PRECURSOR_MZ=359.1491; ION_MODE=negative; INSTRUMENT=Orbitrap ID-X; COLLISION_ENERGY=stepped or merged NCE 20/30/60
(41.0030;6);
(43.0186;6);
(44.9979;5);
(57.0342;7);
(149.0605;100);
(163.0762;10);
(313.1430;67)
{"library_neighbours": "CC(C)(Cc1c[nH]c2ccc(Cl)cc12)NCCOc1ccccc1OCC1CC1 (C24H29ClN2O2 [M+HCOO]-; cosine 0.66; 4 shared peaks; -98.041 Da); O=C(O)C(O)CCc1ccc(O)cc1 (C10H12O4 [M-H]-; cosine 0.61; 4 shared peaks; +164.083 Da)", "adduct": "[M+HCOO]-", "neutral_mass": "314.1518", "formula": "C19H22O4", "fragments": "313.1430 C19H21O4-; 163.0762 C10H11O2-; 149.0605 C9H9O2-", "neutral_losses": "CH2O2 (formic acid from the adduct) to 313.1430", "class": "Phenylpropanoids and polyketides > Diarylheptanoids > Linear diarylheptanoids", "np_class": "Shikimates and Phenylpropanoids / Diarylheptanoids", "groups": "ketone, phenol, alcohol, benzene ring", "smiles": "O=C(CCc1ccc(O)cc1)CC(O)CCc1ccc(O)cc1", "name": "Platyphyllonol", "reported_from": "Alnus japonica, Curcuma kwangsiensis and others"}
